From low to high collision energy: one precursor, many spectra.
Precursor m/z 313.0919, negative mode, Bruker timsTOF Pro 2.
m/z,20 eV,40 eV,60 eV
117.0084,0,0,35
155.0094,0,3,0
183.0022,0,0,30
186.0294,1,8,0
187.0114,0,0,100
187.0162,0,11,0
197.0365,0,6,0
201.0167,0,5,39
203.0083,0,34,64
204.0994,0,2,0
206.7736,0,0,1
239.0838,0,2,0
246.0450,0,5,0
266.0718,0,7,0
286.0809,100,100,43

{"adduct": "[M-H]-", "fragments": "286.0809 C12H11F3N3O2-", "formula": "C13H13F3N4O2", "smiles": "CC1OCCN(c2nc(C(F)(F)F)ccc2C#N)C1C(N)=O"}
